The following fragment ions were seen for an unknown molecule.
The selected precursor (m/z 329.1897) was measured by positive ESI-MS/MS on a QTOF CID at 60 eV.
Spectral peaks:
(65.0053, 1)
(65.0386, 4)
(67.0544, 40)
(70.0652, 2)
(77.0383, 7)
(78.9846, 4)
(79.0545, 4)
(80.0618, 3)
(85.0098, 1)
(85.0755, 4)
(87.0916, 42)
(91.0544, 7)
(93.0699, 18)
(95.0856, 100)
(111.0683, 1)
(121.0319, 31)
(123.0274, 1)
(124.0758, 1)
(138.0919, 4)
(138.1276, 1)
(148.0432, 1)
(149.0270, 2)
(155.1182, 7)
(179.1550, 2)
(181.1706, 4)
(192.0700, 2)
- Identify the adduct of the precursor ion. [M+H]+
- Give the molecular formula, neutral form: C16H28N2O3S
- Degree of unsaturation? 4
- Substructures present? amide, tertiary amine, piperazine
- Candidate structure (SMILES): O=C(CCCS(C)(=O)=O)N1CCN(C2CC3CCC2C3)CC1
- Which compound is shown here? 1-(4-{bicyclo[2.2.1]heptan-2-yl}piperazin-1-yl)-4-methanesulfonylbutan-1-one
